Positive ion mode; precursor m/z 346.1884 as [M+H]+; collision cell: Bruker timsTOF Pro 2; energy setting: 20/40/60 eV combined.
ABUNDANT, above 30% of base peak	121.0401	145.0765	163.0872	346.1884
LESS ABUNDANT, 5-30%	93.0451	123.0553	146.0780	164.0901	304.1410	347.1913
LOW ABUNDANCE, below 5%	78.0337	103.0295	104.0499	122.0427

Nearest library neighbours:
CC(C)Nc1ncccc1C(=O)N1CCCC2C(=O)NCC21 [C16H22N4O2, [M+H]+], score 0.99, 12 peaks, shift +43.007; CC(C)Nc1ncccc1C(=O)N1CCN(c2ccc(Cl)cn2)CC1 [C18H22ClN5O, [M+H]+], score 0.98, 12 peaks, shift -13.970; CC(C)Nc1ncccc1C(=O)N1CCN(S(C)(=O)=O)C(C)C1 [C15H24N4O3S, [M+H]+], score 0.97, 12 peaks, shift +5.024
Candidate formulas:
C17H23N5O3 (+3.0 ppm), C11H25F2N5O5 (-3.6 ppm), C17H31NO2S2 (+4.4 ppm), C17H23F4N3 (-4.9 ppm), C10H28N5O6P (+9.9 ppm); 36 CHNOPSFCl formulas within 10 ppm
What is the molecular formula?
C17H23N5O3
Determine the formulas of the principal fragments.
304.1410 C14H18N5O3+, 163.0872 C9H11N2O+, 145.0765 C9H9N2+, 123.0553 C6H7N2O+, 121.0401 C6H5N2O+, 104.0499 C7H6N+, 93.0451 C5H5N2+
Structure, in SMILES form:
COC1CC(c2nc(C)no2)N(C(=O)c2cccnc2NC(C)C)C1
Can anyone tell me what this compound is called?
3-[(2R,4S)-4-methoxy-2-(3-methyl-1,2,4-oxadiazol-5-yl)pyrrolidine-1-carbonyl]-N-(propan-2-yl)pyridin-2-amine
